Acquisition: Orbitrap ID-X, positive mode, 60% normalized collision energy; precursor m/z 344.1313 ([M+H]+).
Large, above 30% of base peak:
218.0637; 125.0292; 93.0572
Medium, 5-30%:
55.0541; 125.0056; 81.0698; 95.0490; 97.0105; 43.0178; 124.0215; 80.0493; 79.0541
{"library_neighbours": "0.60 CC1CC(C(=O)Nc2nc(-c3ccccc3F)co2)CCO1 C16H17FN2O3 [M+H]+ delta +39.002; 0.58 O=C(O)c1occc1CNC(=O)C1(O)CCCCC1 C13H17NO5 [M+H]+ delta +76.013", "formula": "C19H21NO3S", "fragments": "218.0637 C12H12NOS+; 125.0292 C6H7NS+; 55.0541 C4H7+", "smiles": "CC1CC(C(=O)N=S(=O)(c2ccccc2)c2ccccc2)CCO1"}
